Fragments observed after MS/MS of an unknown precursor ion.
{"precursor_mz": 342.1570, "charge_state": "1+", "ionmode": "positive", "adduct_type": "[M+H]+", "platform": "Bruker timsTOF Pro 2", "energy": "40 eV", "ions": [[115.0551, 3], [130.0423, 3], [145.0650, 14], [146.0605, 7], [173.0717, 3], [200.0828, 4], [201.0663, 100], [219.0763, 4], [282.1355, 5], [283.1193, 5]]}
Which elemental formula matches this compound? C17H19N5O3
Structural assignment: COc1cccc(-c2cc(-c3nc(C(C)(C)NC(C)=O)no3)[nH]n2)c1
